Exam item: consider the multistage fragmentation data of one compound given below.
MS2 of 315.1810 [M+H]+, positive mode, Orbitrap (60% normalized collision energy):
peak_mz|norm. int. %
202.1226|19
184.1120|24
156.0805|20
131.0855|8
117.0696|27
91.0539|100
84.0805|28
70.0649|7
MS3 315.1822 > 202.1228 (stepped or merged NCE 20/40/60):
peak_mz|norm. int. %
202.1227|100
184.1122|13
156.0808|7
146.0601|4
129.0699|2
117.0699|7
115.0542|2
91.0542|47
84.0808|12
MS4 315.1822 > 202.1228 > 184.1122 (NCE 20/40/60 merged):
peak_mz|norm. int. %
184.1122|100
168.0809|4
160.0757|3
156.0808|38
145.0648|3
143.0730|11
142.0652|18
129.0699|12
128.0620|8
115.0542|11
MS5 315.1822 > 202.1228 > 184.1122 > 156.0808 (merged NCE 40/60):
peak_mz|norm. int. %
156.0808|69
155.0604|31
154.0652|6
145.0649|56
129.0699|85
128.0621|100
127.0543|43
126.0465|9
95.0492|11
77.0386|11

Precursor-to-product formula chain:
C17H23N4O2+ -(C4H7N3O)-> C13H16NO+ -(H2O)-> C13H14N+ -(C2H4)-> C11H10N+
Formula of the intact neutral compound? C17H22N4O2. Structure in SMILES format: Cc1noc(CNC(=O)N2CCCCC2Cc2ccccc2)n1.
